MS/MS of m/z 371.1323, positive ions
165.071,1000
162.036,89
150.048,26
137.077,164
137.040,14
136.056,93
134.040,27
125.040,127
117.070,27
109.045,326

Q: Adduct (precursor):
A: [M+H]+
Q: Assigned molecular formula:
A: C19H16F2N4O2
Q: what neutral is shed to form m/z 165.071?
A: C9H7FN4O
Q: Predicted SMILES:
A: O=C(NC1CCCOc2cc(F)ccc21)c1cn(-c2ccc(F)cc2)nn1
Q: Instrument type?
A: Bruker timsTOF Pro 2
Q: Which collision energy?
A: 40 eV
Q: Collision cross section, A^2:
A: 271.4
